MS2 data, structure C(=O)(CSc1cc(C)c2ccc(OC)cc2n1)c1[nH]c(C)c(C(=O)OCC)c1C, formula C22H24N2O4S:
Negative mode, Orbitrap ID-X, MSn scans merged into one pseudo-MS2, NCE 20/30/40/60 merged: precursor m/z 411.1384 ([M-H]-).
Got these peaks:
strong (>30%): 142.0292 [C9H4NO-] 157.0526 189.0244 202.0322 [C11H8NOS-] 203.0401 204.0479 [C11H10NOS-]
medium (5-30%): 158.0604 [C10H8NO-] 161.0297 [C9H7NS-] 166.0866 [C9H12NO2-] 174.0375 [C10H8NS-] 218.0635 [C12H12NOS-] 411.1382 [C22H23N2O4S-]
